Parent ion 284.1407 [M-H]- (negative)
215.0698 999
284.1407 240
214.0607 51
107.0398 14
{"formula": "C16H19N3O2", "smiles": "Cn1cc(C(=O)Nc2ccc(OC3CCCC3)cc2)cn1", "instrument": "Bruker timsTOF Pro 2", "collision_energy": "20 eV", "ccs": "180.4"}
